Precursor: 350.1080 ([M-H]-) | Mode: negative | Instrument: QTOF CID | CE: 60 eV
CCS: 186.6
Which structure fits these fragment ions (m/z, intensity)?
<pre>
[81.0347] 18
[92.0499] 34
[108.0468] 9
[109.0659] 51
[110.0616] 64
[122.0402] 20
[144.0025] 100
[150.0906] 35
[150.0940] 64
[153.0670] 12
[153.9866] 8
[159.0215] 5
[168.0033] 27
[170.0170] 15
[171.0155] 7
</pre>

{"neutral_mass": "351.1150", "formula": "C17H19ClFN3O2", "groups": "imide; aniline nitrogen; urea; benzene ring; pyrrolidine; aryl fluoride; aryl chloride", "smiles": "C1(N2C(=O)NC3(CCCC3)C2=O)CCN(c2ccc(Cl)c(F)c2)C1", "name": "3-[1-(4-chloro-3-fluorophenyl)pyrrolidin-3-yl]-1,3-diazaspiro[4.4]nonane-2,4-dione"}
